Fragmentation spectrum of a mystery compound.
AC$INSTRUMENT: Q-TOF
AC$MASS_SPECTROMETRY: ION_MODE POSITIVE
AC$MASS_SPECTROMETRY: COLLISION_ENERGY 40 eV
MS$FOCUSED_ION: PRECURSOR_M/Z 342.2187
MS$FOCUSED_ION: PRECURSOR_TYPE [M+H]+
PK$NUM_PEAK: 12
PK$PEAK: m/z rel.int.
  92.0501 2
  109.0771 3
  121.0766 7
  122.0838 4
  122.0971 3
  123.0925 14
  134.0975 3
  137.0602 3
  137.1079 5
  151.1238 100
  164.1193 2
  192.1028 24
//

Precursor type [M+H]+; M(neutral) = 342.2187 - 1.0073 = 341.2114 Da.
Formula: C20H27N3O2, +3.2 ppm, RDBE 9 (one of 27 candidates at 10 ppm).
Top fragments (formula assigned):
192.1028 C11H14NO2+, loss of C9H14N2
151.1238 C9H15N2+, loss of C11H13NO2
137.1079 C8H13N2+, loss of C12H15NO2
123.0925 C7H11N2+, loss of C13H17NO2
122.0838 C7H10N2+, loss of C13H18NO2
121.0766 C7H9N2+, loss of C13H19NO2
109.0771 C6H9N2+, loss of C14H19NO2
The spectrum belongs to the C20H27N3O2 compound CCC(NCc1ccc(N(C)CC)nc1)c1ccc2c(c1)OCCO2.
